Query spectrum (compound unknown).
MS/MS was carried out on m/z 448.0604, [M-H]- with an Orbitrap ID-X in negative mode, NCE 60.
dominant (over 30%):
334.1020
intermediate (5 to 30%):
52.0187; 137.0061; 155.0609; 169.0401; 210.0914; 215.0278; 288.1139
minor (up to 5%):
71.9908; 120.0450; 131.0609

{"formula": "C20H17F2N3O3S2", "smiles": "Cc1ccc(-n2nc3c(c2NC(=O)c2ccccc2S(=O)(=O)C(F)F)CSC3)cc1"}
